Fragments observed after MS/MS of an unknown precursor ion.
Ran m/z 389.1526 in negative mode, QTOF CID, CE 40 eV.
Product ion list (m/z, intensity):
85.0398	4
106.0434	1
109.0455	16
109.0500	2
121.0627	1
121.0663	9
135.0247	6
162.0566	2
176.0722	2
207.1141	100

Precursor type [M+HCOO]-; M(neutral) = 389.1526 - 44.9982 = 344.1544 Da.
Mass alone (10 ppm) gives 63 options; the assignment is C19H21FN2O3, error +2.3 ppm, RDBE 10.
Key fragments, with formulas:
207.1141 C11H15N2O2-, loss of C9H7FO3
135.0247 C8H4FO-, loss of C12H18N2O4
121.0663 C8H9O-, loss of C12H13FN2O4
109.0455 C7H6F-, loss of C13H16N2O5
85.0398 C3H5N2O-, loss of C17H17FO4
Annotation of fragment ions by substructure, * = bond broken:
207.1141 *NCCNC(=O)c1ccc(OC)cc1C
135.0247 *C(=O)Cc1ccc(F)cc1
121.0663 *c1ccc(OC)cc1C
109.0455 *Cc1ccc(F)cc1
Structure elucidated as COc1ccc(C(=O)NCCNC(=O)Cc2ccc(F)cc2)c(C)c1; its formula is C19H21FN2O3.
